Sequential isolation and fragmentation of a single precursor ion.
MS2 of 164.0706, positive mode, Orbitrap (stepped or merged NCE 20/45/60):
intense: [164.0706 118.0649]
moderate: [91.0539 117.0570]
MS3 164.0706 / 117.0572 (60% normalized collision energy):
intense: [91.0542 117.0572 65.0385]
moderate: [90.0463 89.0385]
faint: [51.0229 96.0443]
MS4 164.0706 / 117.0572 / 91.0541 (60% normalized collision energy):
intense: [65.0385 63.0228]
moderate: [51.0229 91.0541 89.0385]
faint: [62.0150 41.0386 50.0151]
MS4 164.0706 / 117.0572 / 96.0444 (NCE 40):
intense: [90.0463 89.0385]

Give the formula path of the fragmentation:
C9H10NO2+, minus CH3O2 gives C8H7N+, minus CN gives C7H7+
Q: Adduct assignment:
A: [M+H]+
Q: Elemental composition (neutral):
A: C9H9NO2
Q: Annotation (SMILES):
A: c1cncc2c1CC(C(=O)O)C2
